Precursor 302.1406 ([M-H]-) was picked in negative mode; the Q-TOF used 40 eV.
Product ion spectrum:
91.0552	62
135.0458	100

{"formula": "C17H21NO4", "smiles": "O=C(Cc1ccc(C(=O)O)cc1)NC1CC2CCC(C1)C2O"}
